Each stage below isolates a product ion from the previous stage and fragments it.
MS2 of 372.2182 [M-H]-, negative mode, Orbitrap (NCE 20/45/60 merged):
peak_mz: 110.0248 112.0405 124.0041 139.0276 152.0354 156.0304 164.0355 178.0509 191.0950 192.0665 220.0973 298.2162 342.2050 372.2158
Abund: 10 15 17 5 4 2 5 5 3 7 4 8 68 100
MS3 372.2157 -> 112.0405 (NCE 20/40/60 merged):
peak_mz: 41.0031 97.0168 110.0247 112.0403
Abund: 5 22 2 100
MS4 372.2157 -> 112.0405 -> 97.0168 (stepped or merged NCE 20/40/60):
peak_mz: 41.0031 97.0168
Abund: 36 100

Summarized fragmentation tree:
C22H30NO4- -(C17H24O2)-> C5H6NO2- -(CH3)-> C4H3NO2-
Question: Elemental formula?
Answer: C22H31NO4
Question: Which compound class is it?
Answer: Pyrrolidines
Question: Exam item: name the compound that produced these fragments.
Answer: Equisetin
Question: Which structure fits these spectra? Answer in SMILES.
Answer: CC=CC1C=CC2CC(C)CCC2C1(C)C(O)=C1C(=O)C(CO)N(C)C1=O
Question: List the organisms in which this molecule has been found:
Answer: Gibberella intricans, Gibberella gordonii, Equisetum arvense
